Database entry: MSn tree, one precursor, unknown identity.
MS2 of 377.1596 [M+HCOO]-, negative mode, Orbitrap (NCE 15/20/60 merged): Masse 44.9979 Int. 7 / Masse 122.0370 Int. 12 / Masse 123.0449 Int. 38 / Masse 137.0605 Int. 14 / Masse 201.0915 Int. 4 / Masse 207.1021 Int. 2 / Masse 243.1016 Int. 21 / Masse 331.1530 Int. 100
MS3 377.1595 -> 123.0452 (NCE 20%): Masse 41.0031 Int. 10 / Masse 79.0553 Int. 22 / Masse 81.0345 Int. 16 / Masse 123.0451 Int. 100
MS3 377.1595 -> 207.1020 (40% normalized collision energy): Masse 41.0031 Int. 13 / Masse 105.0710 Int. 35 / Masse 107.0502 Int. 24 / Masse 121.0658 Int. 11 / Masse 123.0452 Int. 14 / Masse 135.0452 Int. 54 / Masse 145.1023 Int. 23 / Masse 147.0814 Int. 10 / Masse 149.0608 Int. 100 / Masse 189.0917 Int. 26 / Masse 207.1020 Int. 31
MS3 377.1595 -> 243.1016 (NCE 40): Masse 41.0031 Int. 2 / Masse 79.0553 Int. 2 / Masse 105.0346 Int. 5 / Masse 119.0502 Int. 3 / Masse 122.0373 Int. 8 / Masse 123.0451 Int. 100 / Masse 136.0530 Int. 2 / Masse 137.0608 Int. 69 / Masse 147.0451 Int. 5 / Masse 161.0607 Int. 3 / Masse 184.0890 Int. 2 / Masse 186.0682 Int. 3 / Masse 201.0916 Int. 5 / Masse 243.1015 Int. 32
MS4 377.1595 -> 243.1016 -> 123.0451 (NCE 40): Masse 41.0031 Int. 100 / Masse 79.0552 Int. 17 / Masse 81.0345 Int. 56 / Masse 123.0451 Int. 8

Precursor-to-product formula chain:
C20H25O7- -(C13H18O5)-> C7H7O2-
C20H25O7- -(C8H10O4)-> C12H15O3-
C20H25O7- -(C5H10O4)-> C15H15O3- -(C8H8O)-> C7H7O2-
- Chemical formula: C19H24O5
- Molecular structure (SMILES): Cc1cc(O)cc(Oc2cc(C)c(CC(O)C(C)(C)O)c(O)c2)c1
- Name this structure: 1-[2-hydroxy-4-(3-hydroxy-5-methylphenoxy)-6-methylphenyl]-3-methylbutane-2,3-diol
